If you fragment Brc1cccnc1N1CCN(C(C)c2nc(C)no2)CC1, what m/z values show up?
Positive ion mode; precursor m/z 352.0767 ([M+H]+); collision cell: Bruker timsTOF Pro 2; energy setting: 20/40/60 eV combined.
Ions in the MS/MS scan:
Product m/z	rel. int.	assignment
268.045	100.0	C11H15BrN3+
239.006	4.1
225.003	32.2	C9H10BrN2+
209.979	3.0	C8H7BrN2+
198.987	42.9	C7H8BrN2+
196.972	6.0	C7H6BrN2+
172.972	2.1	C5H6BrN2+
155.945	11.8	C5H3BrN+
145.077	3.7	C9H9N2+
119.061	3.1	C7H7N2+
CCS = 169.7
